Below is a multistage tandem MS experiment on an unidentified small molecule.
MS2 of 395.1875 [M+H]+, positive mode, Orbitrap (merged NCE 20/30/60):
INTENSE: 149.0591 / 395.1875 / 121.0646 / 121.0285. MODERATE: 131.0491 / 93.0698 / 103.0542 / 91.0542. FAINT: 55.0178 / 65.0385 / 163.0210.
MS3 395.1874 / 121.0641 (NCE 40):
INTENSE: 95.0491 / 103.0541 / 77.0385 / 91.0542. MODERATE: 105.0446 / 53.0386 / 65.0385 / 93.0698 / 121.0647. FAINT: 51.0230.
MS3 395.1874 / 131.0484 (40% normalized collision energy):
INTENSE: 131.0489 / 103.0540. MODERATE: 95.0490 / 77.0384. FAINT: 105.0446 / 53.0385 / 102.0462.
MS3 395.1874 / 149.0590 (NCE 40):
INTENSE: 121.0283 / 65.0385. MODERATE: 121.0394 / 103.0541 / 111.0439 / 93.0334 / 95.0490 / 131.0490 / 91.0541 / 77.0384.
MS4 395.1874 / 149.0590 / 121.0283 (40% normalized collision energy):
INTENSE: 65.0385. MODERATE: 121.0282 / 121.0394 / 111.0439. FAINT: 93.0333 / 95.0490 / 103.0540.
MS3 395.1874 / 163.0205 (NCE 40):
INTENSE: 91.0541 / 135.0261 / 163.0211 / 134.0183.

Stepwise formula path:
C22H24FN4O2+, minus C14H15FN4O gives C8H9O+
C22H24FN4O2+, minus C13H17FN4O gives C9H7O+
C22H24FN4O2+, minus C13H15FN4 gives C9H9O2+, minus C2H4 gives C7H5O2+
Formula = C22H23FN4O2
Smiles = CCOc1ccccc1C(=O)N1CCN(c2nccn2-c2ccccc2F)CC1
